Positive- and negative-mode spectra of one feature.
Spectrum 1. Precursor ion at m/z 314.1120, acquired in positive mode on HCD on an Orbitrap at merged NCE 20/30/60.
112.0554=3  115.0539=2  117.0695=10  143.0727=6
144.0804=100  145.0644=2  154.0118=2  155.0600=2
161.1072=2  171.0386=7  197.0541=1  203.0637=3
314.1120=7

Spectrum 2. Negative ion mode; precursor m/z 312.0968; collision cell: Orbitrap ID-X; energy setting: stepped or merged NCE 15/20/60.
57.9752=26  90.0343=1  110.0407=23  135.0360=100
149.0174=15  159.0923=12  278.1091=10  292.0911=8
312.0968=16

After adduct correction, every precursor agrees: 313.1047 from 314.1120 as [M+H]+, 313.1041 from 312.0968 as [M-H]-.
- Give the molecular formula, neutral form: C17H16FN3S
- What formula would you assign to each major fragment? from the [M+H]+ precursor, 203.0637 C11H11N2S+, 171.0386 C7H8FN2S+, 144.0804 C10H10N+, 143.0727 C10H9N+, 112.0554 C6H7FN+
- Compound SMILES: Fc1ccccc1NC(=S)NCCc1c[nH]c2ccccc12
